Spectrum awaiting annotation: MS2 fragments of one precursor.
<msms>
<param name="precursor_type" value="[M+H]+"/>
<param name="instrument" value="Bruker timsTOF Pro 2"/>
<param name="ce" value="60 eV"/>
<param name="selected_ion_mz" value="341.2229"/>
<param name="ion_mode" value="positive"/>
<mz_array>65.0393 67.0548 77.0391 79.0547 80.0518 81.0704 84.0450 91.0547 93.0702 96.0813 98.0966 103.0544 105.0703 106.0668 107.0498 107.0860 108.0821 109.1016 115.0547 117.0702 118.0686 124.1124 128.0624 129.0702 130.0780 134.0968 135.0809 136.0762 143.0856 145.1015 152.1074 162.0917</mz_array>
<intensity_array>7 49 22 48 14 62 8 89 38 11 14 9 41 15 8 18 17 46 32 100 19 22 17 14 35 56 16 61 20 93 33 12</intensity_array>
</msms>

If [M+H]+ is correct, the neutral compound is 341.2229 - 1.0073 = 340.2156 Da.
Even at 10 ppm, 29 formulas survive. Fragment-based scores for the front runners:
C21H28N2O2 +1.6 ppm, 94%
C18H29FN2O3 -1.8 ppm, 89%
C14H25FN8O +6.1 ppm, 97%
Fragment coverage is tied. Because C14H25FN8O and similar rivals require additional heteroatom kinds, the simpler C21H28N2O2 is chosen (+1.6 ppm; RDBE 9).
MS2 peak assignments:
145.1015 C11H13+, loss of C10H16N2O2
136.0762 C8H10NO+, loss of C13H19NO
117.0702 C9H9+, loss of C12H20N2O2
91.0547 C7H7+, loss of C14H22N2O2; benzyl/tropylium
81.0704 C6H9+, loss of C15H20N2O2
These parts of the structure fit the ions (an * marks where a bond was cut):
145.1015 *CC1CCc2ccccc2C1
136.0762 *CC(=O)NC1CCCCC1*
117.0702 *CCc1ccccc1C*
81.0704 *C1CCCCC1*
Answer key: 2-oxo-N-[(1,2,3,4-tetrahydronaphthalen-2-yl)methyl]-decahydroquinoline-4-carboxamide (C21H28N2O2); SMILES O=C1CC(C(=O)NCC2CCc3ccccc3C2)C2CCCCC2N1
